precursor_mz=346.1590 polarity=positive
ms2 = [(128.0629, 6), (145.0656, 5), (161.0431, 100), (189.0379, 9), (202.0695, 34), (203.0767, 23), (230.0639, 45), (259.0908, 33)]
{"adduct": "[M+H]+", "formula": "C18H23N3O2S", "fragments": "259.0908 C14H15N2OS+; 230.0639 C13H12NOS+; 203.0767 C12H13NS+; 202.0695 C12H12NS+", "groups": "amide; benzene ring; thiazole", "smiles": "Cc1ccc(-c2nc(C)sc2CC(=O)NCC(=O)NC(C)C)cc1", "instrument": "Bruker timsTOF Pro 2", "collision_energy": "40 eV", "ccs": "194.6"}
